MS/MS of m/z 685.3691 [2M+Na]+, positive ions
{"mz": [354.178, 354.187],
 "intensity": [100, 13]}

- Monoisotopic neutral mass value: 331.1896
- Which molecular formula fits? C18H25N3O3
- Which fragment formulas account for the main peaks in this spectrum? 354.178 C18H25N3NaO3+
- Instrument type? Bruker timsTOF Pro 2
- Energy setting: 20 eV
- CCS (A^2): 269.9
